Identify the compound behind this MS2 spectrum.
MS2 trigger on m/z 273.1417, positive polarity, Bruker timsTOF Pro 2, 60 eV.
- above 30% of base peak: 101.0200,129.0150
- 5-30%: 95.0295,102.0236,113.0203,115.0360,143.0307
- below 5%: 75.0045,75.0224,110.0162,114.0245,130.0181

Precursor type [M+H]+; M(neutral) = 273.1417 - 1.0073 = 272.1344 Da.
Accurate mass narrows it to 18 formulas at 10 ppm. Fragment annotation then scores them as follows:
C8H16N8O3 -0.4 ppm, 86%
C13H18F2N2O2 +2.9 ppm, 99%
C13H21FN2OS -5.3 ppm, 75%
C8H21FN4O3S +9.5 ppm, 85%
Unlike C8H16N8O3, C13H18F2N2O2 can explain m/z 95.0295, namely as C6H4F+.
Top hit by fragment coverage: C13H18F2N2O2 [+2.9 ppm, RDBE 5]
Interpreting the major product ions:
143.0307 C7H5F2O+, loss of C6H14N2O
129.0150 C6H3F2O+, loss of C7H16N2O
115.0360 C6H5F2+, loss of C7H14N2O2
113.0203 C6H3F2+, loss of C7H16N2O2
101.0200 C5H3F2+, loss of C8H16N2O2
95.0295 C6H4F+, loss of C7H15FN2O2
Bond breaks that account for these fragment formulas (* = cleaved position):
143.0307 *COc1ccc(F)cc1F
129.0150 *Oc1ccc(F)cc1F
115.0360 *c1ccc(F)cc1F
113.0203 *c1ccc(F)cc1F
The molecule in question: 1-[1-(2,4-difluorophenoxy)propan-2-yl]-3-(propan-2-yl)urea (C13H18F2N2O2), SMILES c1(F)cc(F)ccc1OCC(C)NC(=O)NC(C)C.
